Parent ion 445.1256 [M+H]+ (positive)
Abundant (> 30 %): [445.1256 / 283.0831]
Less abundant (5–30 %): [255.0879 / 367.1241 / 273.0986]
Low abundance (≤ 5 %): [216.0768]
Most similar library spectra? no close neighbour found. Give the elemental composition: C22H16N6O5. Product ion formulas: 255.0879 C13H11N4O2+. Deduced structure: COc1ccc(-n2ncc3c(=O)n(Cc4nc(-c5ccc6c(c5)OCO6)no4)cnc32)cc1. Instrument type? Orbitrap ID-X. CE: NCE 20%.
